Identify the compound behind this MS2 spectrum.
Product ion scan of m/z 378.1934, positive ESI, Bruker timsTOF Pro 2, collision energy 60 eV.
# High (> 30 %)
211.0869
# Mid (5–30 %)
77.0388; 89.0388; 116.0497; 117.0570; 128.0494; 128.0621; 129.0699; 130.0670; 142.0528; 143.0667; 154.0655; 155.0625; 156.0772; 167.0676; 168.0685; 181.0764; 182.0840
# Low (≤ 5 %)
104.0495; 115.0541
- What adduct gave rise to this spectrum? [M+H]+
- Formula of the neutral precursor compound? C21H23N5O2
- Which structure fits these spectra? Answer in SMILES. Cc1noc(C2CCCN(C(=O)c3cc(C4CC4)nn3-c3ccccc3)C2)n1
